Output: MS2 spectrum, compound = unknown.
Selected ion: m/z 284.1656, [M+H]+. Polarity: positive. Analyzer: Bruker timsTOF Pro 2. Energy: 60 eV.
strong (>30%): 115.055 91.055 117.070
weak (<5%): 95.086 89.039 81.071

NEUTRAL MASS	283.1572
FRAGMENTS	117.070 C9H9+, 115.055 C9H7+, 91.055 C7H7+
FORMULA	C18H21NO2
RDBE	9
GROUPS	imide, benzene ring
SMILES	O=C1CC2(CCCCC2)C(=O)N1CC=Cc1ccccc1
